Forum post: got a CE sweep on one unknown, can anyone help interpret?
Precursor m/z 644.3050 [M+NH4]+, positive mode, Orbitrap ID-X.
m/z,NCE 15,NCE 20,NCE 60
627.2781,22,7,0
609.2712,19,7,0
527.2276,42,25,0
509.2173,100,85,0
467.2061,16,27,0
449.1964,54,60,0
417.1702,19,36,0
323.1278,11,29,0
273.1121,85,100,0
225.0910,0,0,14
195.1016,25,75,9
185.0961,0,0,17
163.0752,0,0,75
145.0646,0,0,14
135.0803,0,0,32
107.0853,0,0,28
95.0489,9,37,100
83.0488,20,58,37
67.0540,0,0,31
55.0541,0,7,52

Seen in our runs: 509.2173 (C29H33O8+) tops the low-energy scan, 95.0489 (C6H7O+) tops the high-energy scan.
Fragment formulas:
627.2781 C34H43O11+; 609.2712 C34H41O10+; 527.2276 C29H35O9+; 509.2173 C29H33O8+; 467.2061 C27H31O7+; 449.1964 C27H29O6+; 417.1702 C26H25O5+; 323.1278 C20H19O4+
Deduce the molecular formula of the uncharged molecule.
C34H42O11
Which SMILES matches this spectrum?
CC=C(C)C(=O)OC1C2(O)CC3=C4CC(=O)OC(c5ccoc5)C4(C)CCC3C(C)(C2=O)C(C(OC(C)=O)C(=O)OC)C1(C)C
